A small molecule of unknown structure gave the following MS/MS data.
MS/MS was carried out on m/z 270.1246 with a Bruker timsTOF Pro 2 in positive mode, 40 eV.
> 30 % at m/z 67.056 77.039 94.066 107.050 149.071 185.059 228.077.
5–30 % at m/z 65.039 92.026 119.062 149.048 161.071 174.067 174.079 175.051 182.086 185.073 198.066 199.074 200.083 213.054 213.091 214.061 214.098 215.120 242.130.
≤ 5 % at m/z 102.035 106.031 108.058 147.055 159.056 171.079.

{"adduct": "[M+H]+", "formula": "C15H15N3O2", "smiles": "COc1cccc(-c2noc(C3(C#N)CCCC3)n2)c1"}
